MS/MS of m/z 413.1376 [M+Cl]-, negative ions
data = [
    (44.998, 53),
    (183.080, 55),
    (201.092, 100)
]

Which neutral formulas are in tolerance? C11H28FN4O7P (+0.6 ppm), C20H26O7 (+0.9 ppm), C18H26ClF3N2O (-1.0 ppm), C21H30O2S2 (-1.4 ppm); 46 CHNOPSFCl formulas within 5 ppm
Formula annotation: C20H26O7
Which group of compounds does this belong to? Lipids and lipid-like molecules > Prenol lipids > Terpene lactones
Which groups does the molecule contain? ester, lactone, aldehyde, alcohol
Resolved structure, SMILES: C=C1C(=O)OC2C=C(CO)CCC=C(C=O)C(O)C(OC(=O)C(C)CC)C12
Reported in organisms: Lecocarpus pinnatifidus, Acanthospermum hispidum
Instrument: Orbitrap ID-X
Which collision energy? 30% (normalized)
